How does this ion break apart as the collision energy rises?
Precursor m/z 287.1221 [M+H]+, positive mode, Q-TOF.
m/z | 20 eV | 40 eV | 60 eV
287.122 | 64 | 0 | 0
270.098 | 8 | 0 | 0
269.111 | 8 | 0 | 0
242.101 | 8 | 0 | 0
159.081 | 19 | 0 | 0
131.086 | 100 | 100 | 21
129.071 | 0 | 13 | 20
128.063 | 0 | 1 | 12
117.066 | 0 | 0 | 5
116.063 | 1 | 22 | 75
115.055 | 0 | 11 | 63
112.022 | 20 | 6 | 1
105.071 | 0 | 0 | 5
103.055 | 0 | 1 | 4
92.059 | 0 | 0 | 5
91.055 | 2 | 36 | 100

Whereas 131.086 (C10H11+) is the most intense fragment under gentle conditions, 91.055 (C7H7+) prevails under harsh ones.
Q: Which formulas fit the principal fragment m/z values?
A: 159.081 C11H11O+, 131.086 C10H11+, 129.071 C10H9+, 128.063 C10H8+, 116.063 C9H8+, 115.055 C9H7+, 112.022 C5H6NS+, 91.055 C7H7+
Q: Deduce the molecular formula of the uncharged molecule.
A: C16H18N2OS
Q: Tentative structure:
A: Cc1cccc(C2(C(=O)NCc3csc(C)n3)CC2)c1
